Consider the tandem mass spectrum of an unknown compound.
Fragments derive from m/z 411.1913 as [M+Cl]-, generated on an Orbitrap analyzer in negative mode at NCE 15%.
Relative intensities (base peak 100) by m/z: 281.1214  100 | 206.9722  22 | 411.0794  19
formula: C18H28N6O3
smiles: Cc1nn(CCO)c(C)c1CNC1CCN(c2cc(=O)n(C)c(=O)n2C)C1
